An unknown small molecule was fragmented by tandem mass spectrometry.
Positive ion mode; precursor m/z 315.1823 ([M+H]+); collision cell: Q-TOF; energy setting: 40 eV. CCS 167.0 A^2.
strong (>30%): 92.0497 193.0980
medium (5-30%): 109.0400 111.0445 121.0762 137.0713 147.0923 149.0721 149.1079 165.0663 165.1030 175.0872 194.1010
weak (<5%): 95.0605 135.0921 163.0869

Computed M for [M+H]+: 315.1823 - 1.0073 = 314.1750
Candidates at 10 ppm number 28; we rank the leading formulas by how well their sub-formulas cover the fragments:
C17H22N4O2 +2.4 ppm, 95%
C14H26N4O2S -8.4 ppm, 95%
C14H23FN4O3 -1.3 ppm, 90%
C15H27N2O3P -2.9 ppm, 90%
C10H22N10S +0.2 ppm, 69%
Tied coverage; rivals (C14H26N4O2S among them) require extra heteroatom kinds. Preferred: C17H22N4O2, +2.4 ppm, RDBE 9.
Identify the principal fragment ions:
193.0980 C10H13N2O2+, loss of C7H10N2
147.0923 C9H11N2+, loss of C8H12N2O2
111.0445 C6H7O2+, loss of C11H16N4
109.0400 C5H5N2O+, loss of C12H18N2O
92.0497 C6H6N+, loss of C11H17N3O2
Proposed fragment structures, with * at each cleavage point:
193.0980 *C(=O)C1CCCOC1c1nccn1C
111.0445 *C(=O)C1CCCOC1*
109.0400 *OC(*)c1nccn1C
92.0497 *Cc1cccnc1
Identified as CN(Cc1cccnc1)C(=O)C1CCCOC1c1nccn1C (molecular formula C17H22N4O2).
Isomeric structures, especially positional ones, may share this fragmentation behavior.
